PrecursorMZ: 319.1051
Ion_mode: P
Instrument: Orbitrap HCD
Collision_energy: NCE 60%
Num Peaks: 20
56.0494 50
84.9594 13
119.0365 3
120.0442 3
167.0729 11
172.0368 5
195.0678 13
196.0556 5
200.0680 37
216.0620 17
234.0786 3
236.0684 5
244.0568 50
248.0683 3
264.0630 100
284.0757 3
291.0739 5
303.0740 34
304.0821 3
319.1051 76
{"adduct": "[M+H]+", "fragments": "303.0740 C16H10F3N2O+, 291.0739 C15H10F3N2O+, 284.0757 C16H10F2N2O+", "neutral_losses": "C2H4 (ethylene) to 291.0739", "formula": "C17H13F3N2O", "smiles": "CCc1nc(=O)c2ccccc2n1-c1cccc(C(F)(F)F)c1"}
